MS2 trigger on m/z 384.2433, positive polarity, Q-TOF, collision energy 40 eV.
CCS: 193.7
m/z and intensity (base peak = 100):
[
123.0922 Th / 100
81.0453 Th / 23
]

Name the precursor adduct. [M+H]+
Formula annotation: C18H33N5O2S
Note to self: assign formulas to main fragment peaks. 123.0922 C7H11N2+; 81.0453 C4H5N2+
How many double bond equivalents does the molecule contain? 5
Assigned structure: CCCn1cc(CN2CCCN(S(=O)(=O)N3CCCC(C)C3)CC2)cn1
